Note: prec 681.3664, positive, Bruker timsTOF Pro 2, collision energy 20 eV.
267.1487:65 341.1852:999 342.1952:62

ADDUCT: [2M+H]+
FORMULA: C20H24N2O3
FRAGMENTS: 341.1852 C20H25N2O3+, 267.1487 C17H19N2O+
SMILES: CCOC(=O)C(Nc1ccc(CC(=O)N(C)C)cc1)c1ccccc1
